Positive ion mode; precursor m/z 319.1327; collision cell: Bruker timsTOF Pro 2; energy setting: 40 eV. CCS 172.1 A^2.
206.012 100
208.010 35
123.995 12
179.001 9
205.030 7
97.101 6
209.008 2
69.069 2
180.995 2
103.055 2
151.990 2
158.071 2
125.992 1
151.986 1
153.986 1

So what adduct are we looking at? [M+H-H2O]+
Candidate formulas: C16H21ClN4O2 (+2.0 ppm), C19H17FN4O (-7.9 ppm), C13H22ClF5N2 (-9.5 ppm); 63 CHNOPSFCl formulas within 10 ppm
Which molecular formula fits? C16H21ClN4O2
Identify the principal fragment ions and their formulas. 206.012 C9H5ClN3O+; 205.030 C9H6ClN4+; 123.995 C6H3ClN+
In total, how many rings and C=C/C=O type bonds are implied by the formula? 8
Groups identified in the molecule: amide, alcohol, benzene ring, aryl chloride
What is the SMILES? CCC(NC(=O)c1cc(Cl)ccc1-n1cncn1)C(O)C(C)C
